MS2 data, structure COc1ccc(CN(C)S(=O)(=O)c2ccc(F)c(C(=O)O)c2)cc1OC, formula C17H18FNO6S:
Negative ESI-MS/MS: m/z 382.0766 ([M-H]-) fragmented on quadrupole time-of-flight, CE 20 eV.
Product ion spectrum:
[
* 338.0873 -> 53
* 318.0828 -> 12
* 254.1201 -> 4
* 244.0627 -> 6
* 202.0339 -> 22
* 198.0233 -> 4
* 188.0188 -> 8
* 170.0278 -> 2
* 168.9972 -> 2
* 164.0715 -> 8
* 158.9919 -> 100
* 154.0100 -> 10
]
Ion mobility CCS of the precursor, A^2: 193.1
